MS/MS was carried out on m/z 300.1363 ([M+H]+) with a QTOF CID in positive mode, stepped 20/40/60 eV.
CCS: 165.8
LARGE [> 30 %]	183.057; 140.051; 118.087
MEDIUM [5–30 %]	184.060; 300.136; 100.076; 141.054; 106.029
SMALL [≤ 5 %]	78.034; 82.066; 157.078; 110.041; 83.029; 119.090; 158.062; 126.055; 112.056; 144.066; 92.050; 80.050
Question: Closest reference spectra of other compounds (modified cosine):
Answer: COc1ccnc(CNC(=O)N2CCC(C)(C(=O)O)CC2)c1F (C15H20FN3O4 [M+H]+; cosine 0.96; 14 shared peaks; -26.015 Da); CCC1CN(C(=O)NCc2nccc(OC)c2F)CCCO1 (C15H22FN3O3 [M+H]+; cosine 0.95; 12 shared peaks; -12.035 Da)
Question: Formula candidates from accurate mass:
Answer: C13H18FN3O4 (+3.0 ppm), C11H23F2N3S2 (-3.8 ppm), C9H23ClN5O2P (+4.1 ppm), C21H17NO (-6.7 ppm); 29 CHNOPSFCl formulas within 10 ppm
Question: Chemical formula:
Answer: C13H18FN3O4
Question: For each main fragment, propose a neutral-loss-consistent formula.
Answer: 183.057 C8H8FN2O2+; 140.051 C7H7FNO+; 118.087 C5H12NO2+; 106.029 C6H4NO+; 100.076 C5H10NO+
Question: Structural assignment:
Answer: COc1ccnc(CNC(=O)N2CC(O)CC2CO)c1F
Question: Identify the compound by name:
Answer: (2S,4S)-N-[(3-fluoro-4-methoxypyridin-2-yl)methyl]-4-hydroxy-2-(hydroxymethyl)pyrrolidine-1-carboxamide
